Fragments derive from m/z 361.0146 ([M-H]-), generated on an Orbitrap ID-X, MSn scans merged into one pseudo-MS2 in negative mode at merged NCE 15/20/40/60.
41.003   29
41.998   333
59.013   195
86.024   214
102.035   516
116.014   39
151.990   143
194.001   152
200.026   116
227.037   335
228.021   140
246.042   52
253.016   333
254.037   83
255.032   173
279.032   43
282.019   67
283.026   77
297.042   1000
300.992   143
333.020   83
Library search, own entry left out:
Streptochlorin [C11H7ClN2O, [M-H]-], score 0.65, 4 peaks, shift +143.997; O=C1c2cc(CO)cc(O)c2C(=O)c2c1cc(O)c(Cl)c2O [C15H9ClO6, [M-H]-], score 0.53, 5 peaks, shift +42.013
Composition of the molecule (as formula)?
C17H12Cl2N2O3
Diagnostic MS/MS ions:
59.013 = acetate or sugar cross-ring ion, 41.998 = cyanate
State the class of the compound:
1,4-benzodiazepines
Structural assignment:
c1ccc(Cl)c(C2=NC(OC(C)=O)C(=O)Nc3ccc(Cl)cc32)c1
So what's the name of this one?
Lorazepam acetate
